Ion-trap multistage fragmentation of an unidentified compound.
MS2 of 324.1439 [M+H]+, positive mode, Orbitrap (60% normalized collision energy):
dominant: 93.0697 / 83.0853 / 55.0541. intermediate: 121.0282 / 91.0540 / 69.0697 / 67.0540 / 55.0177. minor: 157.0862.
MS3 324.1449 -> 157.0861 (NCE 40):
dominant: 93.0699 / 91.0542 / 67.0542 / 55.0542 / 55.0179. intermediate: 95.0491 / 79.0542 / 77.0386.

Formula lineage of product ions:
C16H22NO6+ -(C8H9NO3)-> C8H13O3+
FORMULA	C16H21NO6
SMILES	COC(=O)c1ccc(OC(=O)CCCCCCC(=O)NO)cc1
NAME	Remetinostat
